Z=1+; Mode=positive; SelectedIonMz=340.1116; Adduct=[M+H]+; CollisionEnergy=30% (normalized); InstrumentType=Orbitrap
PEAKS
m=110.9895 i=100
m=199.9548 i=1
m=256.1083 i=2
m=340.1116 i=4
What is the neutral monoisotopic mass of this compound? 339.1041. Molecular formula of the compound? C18H17N3O2S. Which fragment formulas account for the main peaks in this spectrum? 110.9895 C5H3OS+. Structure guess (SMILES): Cc1noc(C2CN(C(=O)c3cccs3)CC2c2ccccc2)n1.
